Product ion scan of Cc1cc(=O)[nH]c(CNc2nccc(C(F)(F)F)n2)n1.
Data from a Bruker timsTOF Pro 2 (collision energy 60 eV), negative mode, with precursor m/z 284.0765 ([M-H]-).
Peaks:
68.9960	16	CF3-
92.0257	100	C4H2N3-
107.0270	5	C5H3N2O-
109.0407	55	C5H5N2O-
114.0098	6
131.0365	5
134.0162	8	C6HFN3-
134.0354	8
136.0308	12	C6H3FN3-
136.0501	5	C6H6N3O-
154.0218	13	C6H2F2N3-
162.0280	48	C5H3F3N3-
